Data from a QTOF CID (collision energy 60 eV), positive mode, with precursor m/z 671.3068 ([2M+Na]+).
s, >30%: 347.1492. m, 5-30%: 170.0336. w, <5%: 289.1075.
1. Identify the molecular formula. C18H20N4O2
2. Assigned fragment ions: 289.1075 C17H13N4O+, 170.0336 C7H5N3NaO+
3. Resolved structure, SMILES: C1OC(c2ccccc2)CN(Cc2cc(=O)n3nccc3[nH]2)C1C
